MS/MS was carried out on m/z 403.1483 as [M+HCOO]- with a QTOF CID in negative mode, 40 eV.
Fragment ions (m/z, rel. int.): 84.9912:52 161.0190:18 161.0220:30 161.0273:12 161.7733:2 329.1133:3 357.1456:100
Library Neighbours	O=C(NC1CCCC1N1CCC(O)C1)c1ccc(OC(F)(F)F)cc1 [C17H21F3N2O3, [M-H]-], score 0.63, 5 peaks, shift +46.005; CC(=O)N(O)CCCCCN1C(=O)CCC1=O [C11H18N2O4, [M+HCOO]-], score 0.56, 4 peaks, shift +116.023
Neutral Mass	358.1504
Formula	C17H21F3N2O3
Fragments	357.1456 C17H20F3N2O3-; 161.0220 C7H4F3O-; 84.9912 CF3O-
Smiles	O=C(NC1CCN(C2CCOC2)CC1)c1ccc(OC(F)(F)F)cc1
Name	N-[1-(oxolan-3-yl)piperidin-4-yl]-4-(trifluoromethoxy)benzamide
